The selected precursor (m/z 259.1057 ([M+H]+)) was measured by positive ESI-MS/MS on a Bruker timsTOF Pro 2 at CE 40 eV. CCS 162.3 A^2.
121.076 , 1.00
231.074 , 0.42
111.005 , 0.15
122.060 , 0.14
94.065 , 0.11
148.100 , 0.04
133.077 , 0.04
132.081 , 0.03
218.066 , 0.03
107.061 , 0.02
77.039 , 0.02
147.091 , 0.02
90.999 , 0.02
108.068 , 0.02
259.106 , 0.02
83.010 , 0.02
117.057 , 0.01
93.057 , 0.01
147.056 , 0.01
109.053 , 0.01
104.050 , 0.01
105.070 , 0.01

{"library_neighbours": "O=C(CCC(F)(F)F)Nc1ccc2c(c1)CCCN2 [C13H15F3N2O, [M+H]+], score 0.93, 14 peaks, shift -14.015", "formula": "C12H13F3N2O", "fragments": "231.074 C10H10F3N2O+; 121.076 C7H9N2+; 111.005 C3H2F3O+", "neutral_losses": "C2H4 (ethylene) to 231.074", "groups": "amide; aniline nitrogen; benzene ring; trifluoromethyl", "smiles": "O=C(CC(F)(F)F)Nc1ccc2c(c1)CCCN2", "name": "3,3,3-trifluoro-N-(1,2,3,4-tetrahydroquinolin-6-yl)propanamide"}
